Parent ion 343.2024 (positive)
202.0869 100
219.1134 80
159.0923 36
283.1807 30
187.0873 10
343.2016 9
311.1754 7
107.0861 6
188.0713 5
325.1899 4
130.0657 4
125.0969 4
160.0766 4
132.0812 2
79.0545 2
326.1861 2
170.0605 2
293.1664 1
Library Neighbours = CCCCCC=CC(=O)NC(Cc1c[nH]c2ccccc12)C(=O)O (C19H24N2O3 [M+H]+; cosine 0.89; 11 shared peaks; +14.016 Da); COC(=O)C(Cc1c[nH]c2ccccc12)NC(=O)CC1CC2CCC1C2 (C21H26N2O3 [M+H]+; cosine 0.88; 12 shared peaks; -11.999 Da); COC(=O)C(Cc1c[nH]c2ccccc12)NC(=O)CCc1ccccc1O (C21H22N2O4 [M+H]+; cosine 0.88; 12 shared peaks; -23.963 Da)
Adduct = [M+H]+
Formula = C20H26N2O3
Fragments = 219.1134 C12H15N2O2+, 202.0869 C12H12NO2+, 159.0923 C10H11N2+
Diagnostic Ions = 159.0923 = tryptophan immonium; 130.0657 = indolylmethyl (quinolinium)
Rdbe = 9
Smiles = COC(=O)C(Cc1c[nH]c2ccccc12)NC(=O)CCC1CCCC1
Instrument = Bruker timsTOF Pro 2
Collision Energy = 20 eV
Ccs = 181.6
